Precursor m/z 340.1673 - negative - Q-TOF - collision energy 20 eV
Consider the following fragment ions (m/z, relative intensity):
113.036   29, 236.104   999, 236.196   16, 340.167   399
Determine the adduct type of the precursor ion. [M-H]-. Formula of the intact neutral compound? C19H23N3O3. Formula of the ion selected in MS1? C19H22N3O3-. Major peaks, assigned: 236.104 C11H14N3O3-. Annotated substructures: imide, urea, benzene ring. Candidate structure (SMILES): Cc1noc(C)c1CCN1C(=O)NC(C)(CCc2ccccc2)C1=O.
